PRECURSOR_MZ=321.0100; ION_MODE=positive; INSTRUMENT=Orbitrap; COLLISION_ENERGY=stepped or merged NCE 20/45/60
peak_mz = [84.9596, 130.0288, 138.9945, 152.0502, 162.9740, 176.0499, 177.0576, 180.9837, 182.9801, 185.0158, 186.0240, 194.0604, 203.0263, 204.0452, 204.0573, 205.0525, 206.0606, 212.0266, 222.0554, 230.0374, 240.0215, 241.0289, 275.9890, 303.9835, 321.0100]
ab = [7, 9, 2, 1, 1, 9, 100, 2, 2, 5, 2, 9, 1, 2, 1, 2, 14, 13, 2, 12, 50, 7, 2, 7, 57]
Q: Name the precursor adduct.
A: [M+H-H2O]+
Q: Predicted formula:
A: C14H11ClN2O4S
Q: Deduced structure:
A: NS(=O)(=O)c1cc(C2(O)NC(=O)c3ccccc32)ccc1Cl
Q: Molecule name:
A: chlorthalidone
